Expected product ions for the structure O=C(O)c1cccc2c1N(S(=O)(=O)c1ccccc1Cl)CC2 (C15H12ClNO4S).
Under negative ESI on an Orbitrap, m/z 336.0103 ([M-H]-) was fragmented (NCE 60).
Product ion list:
118.0657 | 100 = C8H8N-
116.0501 | 73 = C8H6N-
166.0656 | 37
190.9569 | 16
64.9697 | 14 = HO2S-
192.0812 | 14
63.9619 | 12 = O2S-
126.9950 | 12
79.9568 | 6 = O3S-
98.9307 | 5
190.0652 | 4
41.9981 | 3
